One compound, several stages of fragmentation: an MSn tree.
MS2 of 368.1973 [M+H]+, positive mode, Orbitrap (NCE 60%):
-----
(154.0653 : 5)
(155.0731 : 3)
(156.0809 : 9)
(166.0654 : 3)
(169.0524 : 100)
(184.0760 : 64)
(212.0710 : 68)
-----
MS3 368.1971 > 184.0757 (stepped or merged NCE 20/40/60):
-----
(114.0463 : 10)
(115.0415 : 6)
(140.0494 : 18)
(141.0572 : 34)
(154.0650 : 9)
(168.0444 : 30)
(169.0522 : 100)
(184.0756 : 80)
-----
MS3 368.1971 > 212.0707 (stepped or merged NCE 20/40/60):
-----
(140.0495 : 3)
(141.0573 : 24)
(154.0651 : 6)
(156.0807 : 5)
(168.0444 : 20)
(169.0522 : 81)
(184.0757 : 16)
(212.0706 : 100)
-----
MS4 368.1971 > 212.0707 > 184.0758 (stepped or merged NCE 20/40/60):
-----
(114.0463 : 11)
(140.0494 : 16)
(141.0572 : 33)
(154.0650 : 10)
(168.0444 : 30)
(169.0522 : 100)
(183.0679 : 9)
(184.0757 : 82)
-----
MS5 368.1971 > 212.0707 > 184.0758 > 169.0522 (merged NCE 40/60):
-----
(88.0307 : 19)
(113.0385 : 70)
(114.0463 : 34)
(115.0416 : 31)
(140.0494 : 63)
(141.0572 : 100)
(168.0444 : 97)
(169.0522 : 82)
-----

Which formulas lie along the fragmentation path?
C21H26N3O3+ -(C9H16N2O2)-> C12H10NO+
C21H26N3O3+ -(C8H16N2O)-> C13H10NO2+ -(CO)-> C12H10NO+ -(CH3)-> C11H7NO+
{"formula": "C21H25N3O3", "smiles": "c1cccnc1-c1cc(C(=O)N2CCC(N(C)C(C)=O)CC2)ccc1OC"}
